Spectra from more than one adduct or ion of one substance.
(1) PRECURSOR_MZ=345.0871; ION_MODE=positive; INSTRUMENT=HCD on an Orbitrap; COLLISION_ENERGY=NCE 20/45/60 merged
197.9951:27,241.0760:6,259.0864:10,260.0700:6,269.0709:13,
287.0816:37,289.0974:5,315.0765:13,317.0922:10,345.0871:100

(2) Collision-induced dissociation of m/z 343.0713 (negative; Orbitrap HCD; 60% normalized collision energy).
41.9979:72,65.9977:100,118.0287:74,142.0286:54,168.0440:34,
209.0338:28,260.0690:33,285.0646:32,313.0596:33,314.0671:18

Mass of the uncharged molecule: 344.0798 from 345.0871 as [M+H]+; 344.0786 from 343.0713 as [M-H]-.
Formula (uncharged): C20H12N2O4. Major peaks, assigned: from the [M-H]- precursor, 313.0596 C19H9N2O3-; 285.0646 C18H9N2O2-; 209.0338 C12H5N2O2-; 168.0440 C11H6NO-; 41.9979 CNO-. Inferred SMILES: N#Cc1c(-c2ccc3c(c2)OCO3)c2c([nH]c1=O)-c1ccccc1OC2.
